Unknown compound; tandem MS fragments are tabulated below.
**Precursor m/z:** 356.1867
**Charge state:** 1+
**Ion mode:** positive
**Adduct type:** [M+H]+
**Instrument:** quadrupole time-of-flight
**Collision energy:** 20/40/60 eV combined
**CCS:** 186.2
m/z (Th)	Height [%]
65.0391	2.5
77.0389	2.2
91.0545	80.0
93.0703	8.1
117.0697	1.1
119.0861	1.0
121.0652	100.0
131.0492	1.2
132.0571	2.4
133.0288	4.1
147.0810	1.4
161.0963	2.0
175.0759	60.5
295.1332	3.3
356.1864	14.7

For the [M+H]+ case the neutral comes to 356.1867 - 1.0073 = 355.1794 Da.
Exam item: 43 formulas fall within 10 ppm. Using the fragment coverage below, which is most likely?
C21H25NO4 +3.0 ppm, 100%
C16H26ClN5O2 +5.4 ppm, 100%
C15H26N5O3P +5.9 ppm, 100%
Rather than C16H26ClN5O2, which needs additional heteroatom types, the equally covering C21H25NO4 is selected (+3.0 ppm, RDBE 10).
Interpretation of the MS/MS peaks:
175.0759 C11H11O2+, loss of C10H15NO2
133.0288 C8H5O2+, loss of C13H21NO2
121.0652 C8H9O+, loss of C13H17NO3
93.0703 C7H9+, loss of C14H17NO4
91.0545 C7H7+, loss of C14H19NO4; benzyl/tropylium
Bond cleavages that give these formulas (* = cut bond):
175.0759 *C(=O)c1ccc2c(c1)C(C)(C)CO2
121.0652 *Cc1ccccc1OC
93.0703 *Cc1ccccc1*
91.0545 *Cc1ccccc1*
Identified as COc1ccccc1CN(CCO)C(=O)c1ccc2c(c1)C(C)(C)CO2 (molecular formula C21H25NO4).
